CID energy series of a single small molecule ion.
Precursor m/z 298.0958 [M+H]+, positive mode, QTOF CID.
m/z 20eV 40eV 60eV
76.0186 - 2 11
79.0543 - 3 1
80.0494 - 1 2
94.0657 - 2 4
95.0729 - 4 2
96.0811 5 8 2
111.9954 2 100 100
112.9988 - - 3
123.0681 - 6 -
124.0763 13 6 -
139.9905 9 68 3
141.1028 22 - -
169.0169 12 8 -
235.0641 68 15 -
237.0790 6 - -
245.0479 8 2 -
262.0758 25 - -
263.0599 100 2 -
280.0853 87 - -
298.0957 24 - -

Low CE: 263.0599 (C13H12ClN2O2+) most intense. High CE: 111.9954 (C5H3ClN+) most intense.
Question: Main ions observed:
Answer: 280.0853 C13H15ClN3O2+; 263.0599 C13H12ClN2O2+; 262.0758 C13H13ClN3O+; 235.0641 C12H12ClN2O+; 169.0169 C7H6ClN2O+; 141.1028 C7H13N2O+; 139.9905 C6H3ClNO+; 124.0763 C7H10NO+
Question: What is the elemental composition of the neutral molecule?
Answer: C13H16ClN3O3
Question: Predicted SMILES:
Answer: c1cc(Cl)cnc1C(=O)N1CCCC(O)(CC(N)=O)C1
Question: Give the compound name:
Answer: 2-[1-(5-chloropyridine-2-carbonyl)-3-hydroxypiperidin-3-yl]acetamide
